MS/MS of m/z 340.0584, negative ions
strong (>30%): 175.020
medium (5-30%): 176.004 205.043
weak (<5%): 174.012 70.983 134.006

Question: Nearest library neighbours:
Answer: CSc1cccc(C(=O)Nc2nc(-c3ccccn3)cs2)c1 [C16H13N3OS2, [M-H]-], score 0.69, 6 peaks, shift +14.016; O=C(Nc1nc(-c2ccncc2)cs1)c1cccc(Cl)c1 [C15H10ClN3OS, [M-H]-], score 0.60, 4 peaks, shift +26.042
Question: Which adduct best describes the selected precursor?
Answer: [M-H]-
Question: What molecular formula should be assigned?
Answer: C17H15N3OS2
Question: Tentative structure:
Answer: CCSc1ccc(C(=O)Nc2nc(-c3cccnc3)cs2)cc1
Question: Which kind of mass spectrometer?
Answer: Orbitrap ID-X
Question: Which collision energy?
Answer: 60% (normalized)
